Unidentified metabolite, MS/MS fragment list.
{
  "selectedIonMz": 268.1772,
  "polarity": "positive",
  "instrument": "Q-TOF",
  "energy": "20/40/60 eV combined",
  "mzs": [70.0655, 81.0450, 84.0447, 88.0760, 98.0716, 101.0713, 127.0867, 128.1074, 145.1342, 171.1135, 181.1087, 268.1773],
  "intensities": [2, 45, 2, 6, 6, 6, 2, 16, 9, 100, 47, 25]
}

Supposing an [M+H]+ ion, M works out to 268.1772 - 1.0073 = 267.1699 Da.
Accurate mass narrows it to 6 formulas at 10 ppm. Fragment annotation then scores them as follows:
C12H21N5O2 +1.5 ppm, 100%
C7H22ClN9 +4.7 ppm, 32%
C10H26N3O3P -4.7 ppm, 36%
Taking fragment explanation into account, C12H21N5O2 ranks highest (+1.5 ppm; RDBE 5).
Explaining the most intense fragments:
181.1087 C8H13N4O+, loss of morpholine (C4H9NO)
171.1135 C8H15N2O2+, loss of C4H7N3
145.1342 C7H17N2O+, loss of C5H5N3O
128.1074 C7H14NO+, loss of C5H8N4O
101.0713 C4H9N2O+, loss of C8H13N3O
98.0716 C4H8N3+, loss of C8H14N2O2
88.0760 C4H10NO+, loss of C8H12N4O
81.0450 C4H5N2+, loss of C8H17N3O2
Annotated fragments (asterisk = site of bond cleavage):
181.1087 *C(C)CNC(=O)NCc1cc[nH]n1
171.1135 *C(=O)NCC(C)N1CCOCC1
145.1342 *NCC(C)N1CCOCC1
128.1074 *CC(C)N1CCOCC1
Spectrum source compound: CC(CNC(=O)NCc1cc[nH]n1)N1CCOCC1, C12H21N5O2.
